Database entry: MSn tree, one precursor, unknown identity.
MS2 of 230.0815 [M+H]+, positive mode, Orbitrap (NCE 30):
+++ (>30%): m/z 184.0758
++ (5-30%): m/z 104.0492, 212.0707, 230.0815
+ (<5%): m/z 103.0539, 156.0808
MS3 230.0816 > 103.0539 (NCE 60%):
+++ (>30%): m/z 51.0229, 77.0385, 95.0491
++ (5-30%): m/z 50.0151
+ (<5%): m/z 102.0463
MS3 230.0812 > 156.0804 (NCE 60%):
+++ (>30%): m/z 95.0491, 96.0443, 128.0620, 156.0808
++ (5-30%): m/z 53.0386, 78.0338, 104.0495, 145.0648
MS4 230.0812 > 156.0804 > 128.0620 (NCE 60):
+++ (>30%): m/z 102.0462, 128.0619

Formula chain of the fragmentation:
C13H12NO3+ -(C2H2O3)-> C11H10N+ -(CH2N)-> C10H8+
Q: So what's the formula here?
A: C13H11NO3
Q: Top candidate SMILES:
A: O=C(O)c1nc(-c2ccccc2)oc1C1CC1
Q: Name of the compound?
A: 5-CYCLOPROPYL-2-PHENYL-1,3-OXAZOLE-4-CARBOXYLIC ACID
